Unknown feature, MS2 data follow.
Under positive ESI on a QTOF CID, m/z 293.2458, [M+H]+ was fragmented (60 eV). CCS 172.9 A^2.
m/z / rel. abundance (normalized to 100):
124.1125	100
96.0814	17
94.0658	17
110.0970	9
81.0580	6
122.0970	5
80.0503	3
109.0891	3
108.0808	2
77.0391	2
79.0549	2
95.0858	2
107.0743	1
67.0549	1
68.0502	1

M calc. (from [M+H]+): 293.2458 - 1.0073 = 292.2385 Da
Searched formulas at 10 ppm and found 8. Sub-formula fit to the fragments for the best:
C12H29FN6O -0.6 ppm, 4%
C17H31F3 +2.5 ppm, 0%
C14H33ClN4 -2.9 ppm, 0%
C15H28N6 +3.3 ppm, 96%
C19H32O2 -5.8 ppm, 3%
Consensus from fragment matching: C15H28N6 (+3.3 ppm error, RDBE 5).
My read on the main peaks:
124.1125 C8H14N+, loss of C7H15N5
122.0970 C8H12N+, loss of C7H17N5
110.0970 C7H12N+, loss of C8H17N5
96.0814 C6H10N+, loss of C9H19N5
94.0658 C6H8N+, loss of C9H21N5
81.0580 C5H7N+, loss of C10H22N5
Which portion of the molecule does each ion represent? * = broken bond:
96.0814 *C1(*)CCCN(C)C1
94.0658 *C1(*)CCCN(C)C1
These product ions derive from CCCCn1nnnc1CN1CCC2(CCCN(C)C2)C1, molecular formula C15H28N6.
A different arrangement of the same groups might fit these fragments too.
